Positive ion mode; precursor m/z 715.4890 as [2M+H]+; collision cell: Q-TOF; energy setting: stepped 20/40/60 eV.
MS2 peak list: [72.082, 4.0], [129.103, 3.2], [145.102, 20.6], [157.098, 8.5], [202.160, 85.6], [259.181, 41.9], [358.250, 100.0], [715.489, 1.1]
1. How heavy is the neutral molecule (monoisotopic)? 357.2416
2. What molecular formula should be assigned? C21H31N3O2
3. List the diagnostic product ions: 72.082 = valine immonium
4. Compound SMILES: Cc1ccccc1C1CC(N(C(=O)CNC(=O)C(N)C(C)C)C2CC2)C1
